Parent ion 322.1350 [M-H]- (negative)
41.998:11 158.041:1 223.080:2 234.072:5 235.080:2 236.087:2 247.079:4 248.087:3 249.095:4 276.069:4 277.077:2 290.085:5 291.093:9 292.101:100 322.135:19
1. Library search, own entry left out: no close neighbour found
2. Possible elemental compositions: C12H26N3O3PS (-3.0 ppm), C19H18FN3O (-3.4 ppm), C12H23FN3O4P (+3.9 ppm), C9H22ClN9S (+4.8 ppm); 17 CHNOPSFCl formulas within 5 ppm
3. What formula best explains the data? C19H18FN3O
4. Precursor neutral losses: CH5N (methylamine) to 291.093
5. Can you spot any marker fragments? 41.998 = cyanate
6. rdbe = 12
7. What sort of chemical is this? Organoheterocyclic compounds > Indoles and derivatives > Indoles
8. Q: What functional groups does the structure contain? lactam; secondary amine; benzene ring; indole; aryl fluoride
9. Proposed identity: Rucaparib
10. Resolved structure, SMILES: CNCc1ccc(-c2[nH]c3cc(F)cc4c3c2CCNC4=O)cc1
11. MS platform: Orbitrap ID-X, MSn scans merged into one pseudo-MS2
12. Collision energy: merged NCE 20/40/45/60
